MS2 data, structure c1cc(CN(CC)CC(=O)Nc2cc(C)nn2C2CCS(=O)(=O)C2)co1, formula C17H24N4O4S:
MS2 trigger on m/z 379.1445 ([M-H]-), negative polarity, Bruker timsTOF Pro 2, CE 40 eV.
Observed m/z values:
[179.095,100.0];[96.056,79.1];[261.135,68.9];[122.036,31.9];[122.032,16.5];[82.029,8.6];[188.084,7.8];[138.093,4.4];[233.140,3.1]
Ion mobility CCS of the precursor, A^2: 202.9
